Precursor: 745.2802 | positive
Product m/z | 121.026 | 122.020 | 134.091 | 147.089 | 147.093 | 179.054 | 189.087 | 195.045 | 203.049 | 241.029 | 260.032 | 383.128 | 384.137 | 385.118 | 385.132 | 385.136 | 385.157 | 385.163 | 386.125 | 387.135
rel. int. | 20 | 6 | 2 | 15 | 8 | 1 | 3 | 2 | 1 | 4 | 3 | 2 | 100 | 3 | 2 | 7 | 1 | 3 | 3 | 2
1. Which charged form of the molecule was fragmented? [2M+Na]+
2. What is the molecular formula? C18H23N3O3S
3. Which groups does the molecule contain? sulfonamide; benzene ring
4. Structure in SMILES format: o1c(CC2CCCC2)nnc1NS(=O)(=O)c1ccc2c(c1)CCCC2
5. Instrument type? Bruker timsTOF Pro 2
6. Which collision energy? 60 eV
7. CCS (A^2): 283.6
